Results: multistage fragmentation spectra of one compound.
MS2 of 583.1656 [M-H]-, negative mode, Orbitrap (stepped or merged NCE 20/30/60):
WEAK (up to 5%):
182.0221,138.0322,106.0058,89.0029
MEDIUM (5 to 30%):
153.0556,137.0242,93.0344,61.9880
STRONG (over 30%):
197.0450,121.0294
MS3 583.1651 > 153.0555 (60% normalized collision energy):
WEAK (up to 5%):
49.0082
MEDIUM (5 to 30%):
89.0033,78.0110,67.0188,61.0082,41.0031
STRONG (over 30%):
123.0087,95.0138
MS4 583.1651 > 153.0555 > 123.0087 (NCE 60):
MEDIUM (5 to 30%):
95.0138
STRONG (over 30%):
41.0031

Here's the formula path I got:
C26H31O15- -(C18H22O12)-> C8H9O3- -(C2H6)-> C6H3O3-
{"formula": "C26H32O15", "smiles": "COc1cc(C(=O)OCC2(O)COC(OC3C(Oc4ccc(O)cc4)OC(CO)C(O)C3O)C2O)cc(OC)c1O", "name": "Seguinoside F"}
